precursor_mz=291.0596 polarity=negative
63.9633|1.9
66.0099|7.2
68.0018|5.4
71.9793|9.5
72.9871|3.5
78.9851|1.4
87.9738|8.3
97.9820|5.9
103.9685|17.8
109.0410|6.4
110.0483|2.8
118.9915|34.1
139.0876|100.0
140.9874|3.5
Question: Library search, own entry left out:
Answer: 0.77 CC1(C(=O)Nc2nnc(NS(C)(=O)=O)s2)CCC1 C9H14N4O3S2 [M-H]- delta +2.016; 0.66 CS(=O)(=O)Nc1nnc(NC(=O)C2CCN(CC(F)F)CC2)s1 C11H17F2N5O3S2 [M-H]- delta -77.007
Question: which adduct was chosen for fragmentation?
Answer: [M-H]-
Question: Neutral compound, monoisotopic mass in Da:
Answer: 292.0664
Question: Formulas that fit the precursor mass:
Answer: C9H8N8O4 (+0.1 ppm), C9H16N4O3S2 (+1.7 ppm), C15H17O2PS (-6.2 ppm), C8H19Cl2FN4S (-7.8 ppm), C7H7F3N8O2 (+8.5 ppm); 56 CHNOPSFCl formulas within 10 ppm
Question: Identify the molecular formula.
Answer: C9H16N4O3S2
Question: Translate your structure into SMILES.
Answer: CS(=O)(=O)Nc1nnc(NC(=O)C(C)(C)CC)s1
Question: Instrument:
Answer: Bruker timsTOF Pro 2
Question: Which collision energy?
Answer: 60 eV
Question: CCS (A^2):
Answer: 168.6
